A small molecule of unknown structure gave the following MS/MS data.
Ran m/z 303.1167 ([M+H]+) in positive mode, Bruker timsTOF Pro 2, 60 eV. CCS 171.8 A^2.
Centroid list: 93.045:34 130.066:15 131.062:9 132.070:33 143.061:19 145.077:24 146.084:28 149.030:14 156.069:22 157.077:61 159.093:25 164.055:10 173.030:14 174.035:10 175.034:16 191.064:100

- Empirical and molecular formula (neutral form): C16H18N2O2S
- Propose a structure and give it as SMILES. Cc1cc(-c2ncccc2NC(=O)C2CCOCC2)cs1
